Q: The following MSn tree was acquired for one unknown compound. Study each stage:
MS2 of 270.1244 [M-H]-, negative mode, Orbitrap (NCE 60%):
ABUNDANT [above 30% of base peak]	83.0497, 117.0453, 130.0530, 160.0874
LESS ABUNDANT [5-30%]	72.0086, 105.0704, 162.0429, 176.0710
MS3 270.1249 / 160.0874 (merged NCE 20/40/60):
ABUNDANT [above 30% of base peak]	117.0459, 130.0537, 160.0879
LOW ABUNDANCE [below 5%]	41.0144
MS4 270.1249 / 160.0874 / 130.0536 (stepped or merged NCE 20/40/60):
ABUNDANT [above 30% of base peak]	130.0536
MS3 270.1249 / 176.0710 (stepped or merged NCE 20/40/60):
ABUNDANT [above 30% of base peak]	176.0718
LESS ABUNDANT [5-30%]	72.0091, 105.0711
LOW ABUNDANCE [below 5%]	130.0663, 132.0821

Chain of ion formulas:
C15H16N3O2-, minus C6H6O2 gives C9H10N3-, minus CH4N gives C8H6N2-
formula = C15H17N3O2
smiles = CC1=C(C(=O)N(C)Cc2nc3ccccc3[nH]2)CCO1
